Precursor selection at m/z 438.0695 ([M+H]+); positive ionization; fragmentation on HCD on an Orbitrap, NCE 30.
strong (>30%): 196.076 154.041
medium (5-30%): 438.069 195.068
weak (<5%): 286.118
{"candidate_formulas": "C19H20ClN3O3S2 (-2.8 ppm), C10H13F6N9S2 (-4.0 ppm), C13H18F3NO10S (+4.3 ppm); 159 CHNOPSFCl formulas within 5 ppm", "formula": "C19H20ClN3O3S2", "precursor_ion": "C19H21ClN3O3S2+", "fragments": "195.068 C10H12ClN2+; 154.041 C8H9ClN+", "smiles": "CCc1cc(-c2csc(S(=O)(=O)N3CCN(c4ccc(Cl)cc4)CC3)c2)on1", "name": "1-(4-CHLOROPHENYL)-4-{[4-(3-ETHYL-1,2-OXAZOL-5-YL)THIOPHEN-2-YL]SULFONYL}PIPERAZINE"}
